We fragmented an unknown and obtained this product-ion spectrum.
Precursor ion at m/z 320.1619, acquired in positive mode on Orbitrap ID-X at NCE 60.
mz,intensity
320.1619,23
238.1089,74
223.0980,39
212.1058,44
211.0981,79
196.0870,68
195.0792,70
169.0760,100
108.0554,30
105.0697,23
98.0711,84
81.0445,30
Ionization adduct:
[M+H]+
Formula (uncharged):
C17H17N7
Report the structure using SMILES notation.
Cc1cc(N)n(-c2ncnc3c2cnn3-c2cccc(C)c2C)n1
